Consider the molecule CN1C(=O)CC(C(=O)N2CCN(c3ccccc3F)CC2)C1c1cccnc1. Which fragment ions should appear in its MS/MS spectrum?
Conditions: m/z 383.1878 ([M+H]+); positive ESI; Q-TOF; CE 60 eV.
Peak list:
80.0503	3
91.0553	10
117.0583	10
118.0663	25
121.0770	100
122.0414	4	C7H5FN+
138.0723	13	C8H9FN+
CCS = 194.3
